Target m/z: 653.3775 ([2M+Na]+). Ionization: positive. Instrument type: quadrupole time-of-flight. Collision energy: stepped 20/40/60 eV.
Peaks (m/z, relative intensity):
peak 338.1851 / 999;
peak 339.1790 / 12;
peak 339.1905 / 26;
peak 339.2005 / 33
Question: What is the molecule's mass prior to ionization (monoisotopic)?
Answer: 315.1947
Question: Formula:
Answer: C18H25N3O2
